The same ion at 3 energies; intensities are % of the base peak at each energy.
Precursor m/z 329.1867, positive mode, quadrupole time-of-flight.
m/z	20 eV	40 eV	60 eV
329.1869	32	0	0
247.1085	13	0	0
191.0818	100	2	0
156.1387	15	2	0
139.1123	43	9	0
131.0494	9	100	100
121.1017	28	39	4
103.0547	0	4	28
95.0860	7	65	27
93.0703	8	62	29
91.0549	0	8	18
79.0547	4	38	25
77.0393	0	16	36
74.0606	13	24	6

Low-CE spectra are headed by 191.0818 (C10H11N2O2+); high-CE spectra are headed by 131.0494 (C9H7O+).
- What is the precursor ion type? [M+H]+
- Composition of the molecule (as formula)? C19H24N2O3
- Structure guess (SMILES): O=C(NCc1coc2ccccc12)NC1CCOC2(CCCC2)C1
